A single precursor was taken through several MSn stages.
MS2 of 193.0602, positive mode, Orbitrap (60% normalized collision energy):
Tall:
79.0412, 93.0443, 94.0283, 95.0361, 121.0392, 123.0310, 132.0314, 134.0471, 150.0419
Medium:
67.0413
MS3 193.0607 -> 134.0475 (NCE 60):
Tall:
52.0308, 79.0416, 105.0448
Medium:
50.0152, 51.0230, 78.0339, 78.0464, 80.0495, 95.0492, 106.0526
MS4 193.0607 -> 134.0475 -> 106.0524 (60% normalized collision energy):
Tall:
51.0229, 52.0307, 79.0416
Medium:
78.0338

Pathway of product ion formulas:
C9H9N2O3+ -(C2H3O2)-> C7H6N2O+ -(CO)-> C6H6N2+
1. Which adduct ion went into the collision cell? [M+H]+
2. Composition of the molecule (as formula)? C9H8N2O3
3. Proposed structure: COc1cccc2c(C(=O)O)cnn12
